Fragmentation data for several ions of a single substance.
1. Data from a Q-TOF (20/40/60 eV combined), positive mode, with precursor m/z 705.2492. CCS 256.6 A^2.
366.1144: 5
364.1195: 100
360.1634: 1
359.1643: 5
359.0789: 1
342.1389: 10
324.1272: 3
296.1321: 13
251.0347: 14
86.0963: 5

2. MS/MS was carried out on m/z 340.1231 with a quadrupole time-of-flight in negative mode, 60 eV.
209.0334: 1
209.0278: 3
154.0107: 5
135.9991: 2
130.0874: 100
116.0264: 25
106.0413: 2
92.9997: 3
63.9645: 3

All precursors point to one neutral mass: 341.1300 from 705.2492 as [2M+Na]+; 341.1304 from 340.1231 as [M-H]-.
Formula	C16H23NO5S
Fragments	from the [2M+Na]+ precursor, 364.1195 C16H23NNaO5S+, 296.1321 C15H22NO3S+, 86.0963 C5H12N+
Smiles	CCS(=O)(=O)c1cccc(CC(=O)NC(CC(C)C)C(=O)O)c1
Name	(2R)-2-{2-[3-(ethanesulfonyl)phenyl]acetamido}-4-methylpentanoic acid
